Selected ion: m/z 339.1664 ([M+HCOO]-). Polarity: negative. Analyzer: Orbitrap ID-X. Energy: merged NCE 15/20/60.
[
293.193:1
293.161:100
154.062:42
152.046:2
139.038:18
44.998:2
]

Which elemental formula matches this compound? C14H22N4O3
What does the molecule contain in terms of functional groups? ester, methoxy, urea, pyrazole
Connectivity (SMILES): COC(=O)c1cc(NC(=O)NCC2(C(C)C)CC2)n(C)n1
Name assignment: methyl 1-methyl-5-[({[1-(propan-2-yl)cyclopropyl]methyl}carbamoyl)amino]-1H-pyrazole-3-carboxylate
